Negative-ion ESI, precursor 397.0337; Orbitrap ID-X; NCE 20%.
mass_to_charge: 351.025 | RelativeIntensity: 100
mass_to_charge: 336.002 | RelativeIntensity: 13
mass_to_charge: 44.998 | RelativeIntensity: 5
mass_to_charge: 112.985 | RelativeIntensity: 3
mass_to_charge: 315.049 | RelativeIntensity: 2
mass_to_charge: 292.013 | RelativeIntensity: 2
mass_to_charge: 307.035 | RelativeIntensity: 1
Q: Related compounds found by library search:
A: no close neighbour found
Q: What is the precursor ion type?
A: [M+HCOO]-
Q: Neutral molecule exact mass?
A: 352.0350
Q: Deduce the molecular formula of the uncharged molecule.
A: C16H13ClO7
Q: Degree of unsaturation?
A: 10
Q: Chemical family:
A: Isocoumarins and derivatives
Q: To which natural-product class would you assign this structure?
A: Shikimates and Phenylpropanoids; Coumarins; Isocoumarins
Q: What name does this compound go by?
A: (1R)-2-chloro-1,7-dihydroxy-3,9-dimethoxy-1-methylbenzo[c]chromene-4,6-dione
Q: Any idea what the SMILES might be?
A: COC1=C(Cl)C(C)(O)c2c(oc(=O)c3c(O)cc(OC)cc23)C1=O
Q: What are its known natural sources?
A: Rhizopycnis vagum
